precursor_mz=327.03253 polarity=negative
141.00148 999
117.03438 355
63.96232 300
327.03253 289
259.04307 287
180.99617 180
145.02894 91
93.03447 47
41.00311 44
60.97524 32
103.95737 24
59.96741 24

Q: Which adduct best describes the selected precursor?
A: [M-H]-
Q: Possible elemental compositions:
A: C10H7ClF2N8O (-0.4 ppm), C11H5FN10S (-1.6 ppm), C9H13F5O5S (-1.8 ppm), C17H12O5S (-2.2 ppm), C15H6F2N4O3 (-3.0 ppm); 53 CHNOPSFCl formulas within 5 ppm
Q: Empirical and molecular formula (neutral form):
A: C17H12O5S
Q: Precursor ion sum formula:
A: C17H11O5S-
Q: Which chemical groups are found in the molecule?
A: sulfone, ketone, benzene ring
Q: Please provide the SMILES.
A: O=C(CS(=O)(=O)c1ccccc1)c1cc2ccccc2oc1=O
Q: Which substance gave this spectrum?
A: 3-[2-(benzenesulfonyl)acetyl]chromen-2-one
Q: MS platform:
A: Orbitrap ID-X, MSn scans merged into one pseudo-MS2
Q: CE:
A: merged NCE 20/30/40/60
